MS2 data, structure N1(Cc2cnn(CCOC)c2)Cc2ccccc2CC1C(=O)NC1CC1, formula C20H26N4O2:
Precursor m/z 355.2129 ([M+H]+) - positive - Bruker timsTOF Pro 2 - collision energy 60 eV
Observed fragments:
81.0453[1.000] <C4H5N2+>
95.0609[0.098] <C5H7N2+>
107.0607[0.116] <C6H7N2+>
109.0768[0.049] <C6H9N2+>
130.0655[0.123] <C9H8N+>
132.0810[0.036] <C9H10N+>
139.0871[0.528] <C7H11N2O+>
CCS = 186.8
